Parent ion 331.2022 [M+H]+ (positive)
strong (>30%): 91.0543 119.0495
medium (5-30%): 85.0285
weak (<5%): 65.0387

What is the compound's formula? C19H26N2O3. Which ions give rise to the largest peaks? 119.0495 C8H7O+, 91.0543 C7H7+, 85.0285 C4H5O2+. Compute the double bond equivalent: 8. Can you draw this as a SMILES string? Cc1ccccc1C(=O)NC1CCN(C(=O)C2CC2OCC)CC1. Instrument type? Bruker timsTOF Pro 2. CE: 60 eV. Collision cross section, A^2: 182.3.
